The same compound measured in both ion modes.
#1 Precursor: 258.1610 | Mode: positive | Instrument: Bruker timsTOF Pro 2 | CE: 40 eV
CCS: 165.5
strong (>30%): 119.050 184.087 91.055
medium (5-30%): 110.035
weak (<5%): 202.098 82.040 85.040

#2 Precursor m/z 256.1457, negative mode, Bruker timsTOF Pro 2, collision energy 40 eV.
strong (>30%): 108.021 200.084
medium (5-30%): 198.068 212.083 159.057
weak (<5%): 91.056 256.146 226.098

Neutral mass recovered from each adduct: 257.1537 from 258.1610 as [M+H]+, 257.1530 from 256.1457 as [M-H]-.
Formula: C15H19N3O
Fragments: from the [M-H]- precursor, 212.083 C12H10N3O-; 200.084 C11H10N3O-; 198.068 C11H8N3O-; 108.021 C4H2N3O-; 91.056 C7H7-
Smiles: CCC(C)n1nccc1NC(=O)c1cccc(C)c1
